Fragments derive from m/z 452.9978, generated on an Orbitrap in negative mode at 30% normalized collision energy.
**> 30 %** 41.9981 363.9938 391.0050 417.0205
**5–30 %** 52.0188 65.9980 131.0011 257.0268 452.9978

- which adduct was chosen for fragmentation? [M-H]-
- Which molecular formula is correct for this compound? C18H15ClN2O6S2
- Connectivity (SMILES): Cc1cc2c(cc1CC(=O)c1sccc1S(=O)(=O)Nc1onc(C)c1Cl)OCO2
- Which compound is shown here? Sitaxsentan
